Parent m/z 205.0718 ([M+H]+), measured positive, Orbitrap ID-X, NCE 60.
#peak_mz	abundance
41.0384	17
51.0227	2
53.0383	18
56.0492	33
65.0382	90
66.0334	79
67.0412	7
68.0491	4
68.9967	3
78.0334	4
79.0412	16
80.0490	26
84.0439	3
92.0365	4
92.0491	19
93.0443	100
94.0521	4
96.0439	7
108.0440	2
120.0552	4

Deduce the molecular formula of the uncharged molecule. C9H8N4O2. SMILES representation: Cc1nn(-c2cccnc2)nc1C(=O)O.
